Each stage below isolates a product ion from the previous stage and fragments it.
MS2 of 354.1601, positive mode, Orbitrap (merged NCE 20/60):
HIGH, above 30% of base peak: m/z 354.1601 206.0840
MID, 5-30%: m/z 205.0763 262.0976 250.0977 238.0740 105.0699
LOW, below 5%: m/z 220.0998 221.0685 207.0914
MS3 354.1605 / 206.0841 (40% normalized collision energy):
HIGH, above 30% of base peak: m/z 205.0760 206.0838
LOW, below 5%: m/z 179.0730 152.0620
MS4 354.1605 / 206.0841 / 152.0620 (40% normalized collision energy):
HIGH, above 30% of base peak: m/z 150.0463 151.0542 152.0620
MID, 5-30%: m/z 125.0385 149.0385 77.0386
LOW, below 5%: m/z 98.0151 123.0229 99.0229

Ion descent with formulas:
C23H20N3O+, minus C9H10NO gives C14H10N2+, minus C2H2N2 gives C12H8+
Name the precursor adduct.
[M+H]+
What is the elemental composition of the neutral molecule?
C23H19N3O
Name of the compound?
N-(2-phenylethyl)-2-(pyridin-3-yl)quinoline-4-carboxamide
Output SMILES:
c12ccccc1nc(-c1cccnc1)cc2C(=O)NCCc1ccccc1
